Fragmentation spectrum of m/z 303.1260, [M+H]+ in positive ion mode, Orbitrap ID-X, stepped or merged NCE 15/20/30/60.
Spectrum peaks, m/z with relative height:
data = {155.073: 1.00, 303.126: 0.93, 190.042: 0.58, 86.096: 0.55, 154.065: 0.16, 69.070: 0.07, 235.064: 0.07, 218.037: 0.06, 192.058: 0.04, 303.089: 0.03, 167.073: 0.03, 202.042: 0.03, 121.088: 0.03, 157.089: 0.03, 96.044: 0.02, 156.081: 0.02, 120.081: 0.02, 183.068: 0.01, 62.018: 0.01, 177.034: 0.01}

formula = C17H19ClN2O
smiles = O=C(Cc1cccn1-c1ccc(Cl)cc1)NC1CCCC1
